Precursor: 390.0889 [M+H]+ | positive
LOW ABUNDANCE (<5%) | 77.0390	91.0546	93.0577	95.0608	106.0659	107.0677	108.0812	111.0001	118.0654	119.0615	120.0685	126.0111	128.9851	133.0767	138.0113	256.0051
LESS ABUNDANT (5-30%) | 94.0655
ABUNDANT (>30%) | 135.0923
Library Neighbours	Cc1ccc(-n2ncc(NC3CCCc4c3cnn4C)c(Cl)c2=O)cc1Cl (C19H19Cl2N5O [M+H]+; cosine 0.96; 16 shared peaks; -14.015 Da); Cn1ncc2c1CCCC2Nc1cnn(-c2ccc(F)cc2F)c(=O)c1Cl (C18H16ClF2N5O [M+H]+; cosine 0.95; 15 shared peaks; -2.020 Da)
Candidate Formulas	C18H17Cl2N5O (+1.6 ppm), C12H22F2N3O3PS2 (+2.0 ppm), C9H12F5N9OS (+2.7 ppm), C14H12ClF4N7 (+9.6 ppm); 171 CHNOPSFCl formulas within 10 ppm
Formula	C18H17Cl2N5O
Fragments	135.0923 C8H11N2+; 120.0685 C7H8N2+; 108.0812 C7H10N+; 94.0655 C6H8N+
Diagnostic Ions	77.0390 = phenyl
Smiles	Cn1ncc2c1CCCC2Nc1cnn(-c2ccc(Cl)cc2)c(=O)c1Cl
Instrument	Bruker timsTOF Pro 2
Collision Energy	60 eV
Ccs	195.6
